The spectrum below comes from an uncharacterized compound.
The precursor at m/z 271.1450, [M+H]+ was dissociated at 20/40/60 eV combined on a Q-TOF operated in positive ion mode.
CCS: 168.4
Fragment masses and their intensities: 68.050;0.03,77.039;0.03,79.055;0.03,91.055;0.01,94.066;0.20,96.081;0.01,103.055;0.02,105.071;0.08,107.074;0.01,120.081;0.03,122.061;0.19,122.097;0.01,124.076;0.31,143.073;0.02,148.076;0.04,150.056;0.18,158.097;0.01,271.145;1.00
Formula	C16H18N2O2
Groups	amide; benzene ring
Smiles	Cc1cccc(NC(=O)c2oc(C3CC3)nc2C)c1C
Name	2-cyclopropyl-N-(2,3-dimethylphenyl)-4-methyl-1,3-oxazole-5-carboxamide
